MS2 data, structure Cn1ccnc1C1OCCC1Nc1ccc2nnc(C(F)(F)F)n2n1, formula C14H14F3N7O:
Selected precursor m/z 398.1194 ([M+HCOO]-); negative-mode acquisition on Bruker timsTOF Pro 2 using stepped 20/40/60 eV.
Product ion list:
[352.1133, 1000] C14H13F3N7O-
[240.0497, 82] C9H5F3N5-
[202.0351, 217] C6H3F3N5-
[187.0237, 197] C6H2F3N4-
[175.0241, 27]
[159.0183, 24]
[81.0461, 49] C4H5N2-
